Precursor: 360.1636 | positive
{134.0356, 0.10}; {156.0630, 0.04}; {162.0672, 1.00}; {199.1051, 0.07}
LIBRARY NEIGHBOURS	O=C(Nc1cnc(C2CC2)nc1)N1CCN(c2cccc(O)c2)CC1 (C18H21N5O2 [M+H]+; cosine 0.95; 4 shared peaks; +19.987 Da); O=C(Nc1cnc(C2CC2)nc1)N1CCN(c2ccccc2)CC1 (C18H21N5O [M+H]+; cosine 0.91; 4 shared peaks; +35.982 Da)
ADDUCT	[M+H]+
CANDIDATE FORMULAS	C18H19F2N5O (+1.6 ppm), C11H26ClN5O6 (-2.3 ppm), C12H30ClN5OS2 (-4.8 ppm), C16H21N7OS (+9.7 ppm); 62 CHNOPSFCl formulas within 10 ppm
FORMULA	C18H19F2N5O
NAME	N-(2-cyclopropylpyrimidin-5-yl)-4-(2,5-difluorophenyl)piperazine-1-carboxamide
SMILES	O=C(Nc1cnc(C2CC2)nc1)N1CCN(c2cc(F)ccc2F)CC1
INSTRUMENT	Bruker timsTOF Pro 2
COLLISION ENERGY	40 eV
CCS	194.8
